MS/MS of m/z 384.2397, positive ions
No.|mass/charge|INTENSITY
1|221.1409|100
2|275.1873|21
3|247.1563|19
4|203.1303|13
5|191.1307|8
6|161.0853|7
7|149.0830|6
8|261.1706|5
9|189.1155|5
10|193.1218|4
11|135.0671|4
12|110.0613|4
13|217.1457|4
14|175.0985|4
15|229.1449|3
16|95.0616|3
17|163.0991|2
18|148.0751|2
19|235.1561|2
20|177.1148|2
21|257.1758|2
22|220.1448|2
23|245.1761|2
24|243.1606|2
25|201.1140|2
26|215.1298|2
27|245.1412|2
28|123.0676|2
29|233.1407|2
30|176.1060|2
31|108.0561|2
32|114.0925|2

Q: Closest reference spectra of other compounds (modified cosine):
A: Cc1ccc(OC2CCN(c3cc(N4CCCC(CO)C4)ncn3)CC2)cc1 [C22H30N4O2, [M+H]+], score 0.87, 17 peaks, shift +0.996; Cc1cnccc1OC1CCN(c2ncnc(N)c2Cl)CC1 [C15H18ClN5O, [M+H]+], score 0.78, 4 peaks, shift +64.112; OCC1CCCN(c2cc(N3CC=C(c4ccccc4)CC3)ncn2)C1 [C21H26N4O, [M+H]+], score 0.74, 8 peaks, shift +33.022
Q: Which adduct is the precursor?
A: [M+H]+
Q: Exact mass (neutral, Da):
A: 383.2321
Q: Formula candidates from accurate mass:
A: C21H29N5O2 (+0.8 ppm), C16H32F3N5S (-1.6 ppm), C19H34N3O3P (-3.5 ppm), C20H34ClN3O2 (-4.0 ppm); 34 CHNOPSFCl formulas within 10 ppm
Q: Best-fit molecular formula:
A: C21H29N5O2
Q: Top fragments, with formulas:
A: 275.1873 C15H23N4O+; 261.1706 C14H21N4O+; 247.1563 C13H19N4O+; 221.1409 C11H17N4O+; 203.1303 C11H15N4+; 191.1307 C10H15N4+; 149.0830 C7H9N4+; 135.0671 C6H7N4+
Q: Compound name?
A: [1-(6-{4-[(3-methylpyridin-4-yl)oxy]piperidin-1-yl}pyrimidin-4-yl)piperidin-3-yl]methanol
Q: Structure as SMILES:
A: Cc1cnccc1OC1CCN(c2cc(N3CCCC(CO)C3)ncn2)CC1
Q: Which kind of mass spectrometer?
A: Bruker timsTOF Pro 2
Q: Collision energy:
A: 60 eV
Q: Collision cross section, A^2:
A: 203.6
